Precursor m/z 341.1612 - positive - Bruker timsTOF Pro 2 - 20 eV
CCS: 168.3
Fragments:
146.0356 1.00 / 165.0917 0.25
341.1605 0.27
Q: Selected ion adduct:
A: [M+H]+
Q: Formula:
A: C18H20N4O3
Q: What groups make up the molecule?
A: amide, methoxy, benzene ring, pyrazole, pyrimidine
Q: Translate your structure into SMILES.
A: COc1cc(CCN(C)C(=O)c2cnn3cccnc23)ccc1OC
